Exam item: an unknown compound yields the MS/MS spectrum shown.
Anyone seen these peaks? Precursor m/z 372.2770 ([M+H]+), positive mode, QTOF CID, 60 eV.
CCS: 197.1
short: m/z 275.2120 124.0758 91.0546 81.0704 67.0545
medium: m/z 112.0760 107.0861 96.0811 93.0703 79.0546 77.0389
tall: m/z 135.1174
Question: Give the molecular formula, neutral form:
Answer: C21H33N5O
Question: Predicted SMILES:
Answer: Cc1nc(C)n(CC2CCCN2CC(=O)NC2C3CC4CC(C3)CC2C4)n1
Question: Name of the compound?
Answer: N-(adamantan-2-yl)-2-[(2S)-2-[(3,5-dimethyl-1H-1,2,4-triazol-1-yl)methyl]pyrrolidin-1-yl]acetamide
